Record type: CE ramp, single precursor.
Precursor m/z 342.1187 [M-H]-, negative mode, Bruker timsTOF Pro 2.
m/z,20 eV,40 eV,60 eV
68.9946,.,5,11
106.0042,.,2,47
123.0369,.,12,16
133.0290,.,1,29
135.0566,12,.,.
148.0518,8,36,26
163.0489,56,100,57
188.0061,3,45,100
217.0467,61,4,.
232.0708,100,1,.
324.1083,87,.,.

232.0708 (C9H9F3N3O-) dominates at low energy and 188.0061 (C6HF3N3O-) at high energy.
Determine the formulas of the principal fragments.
324.1083 C14H13F3N5O-, 232.0708 C9H9F3N3O-, 188.0061 C6HF3N3O-, 163.0489 C6H6F3N2-, 148.0518 C7H6N3O-, 135.0566 C7H7N2O-, 123.0369 C6H4FN2-, 68.9946 CF3-
Chemical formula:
C14H16F3N5O2
Structural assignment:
CCn1cc(C(=O)NC2CC(O)C2n2cccn2)c(C(F)(F)F)n1
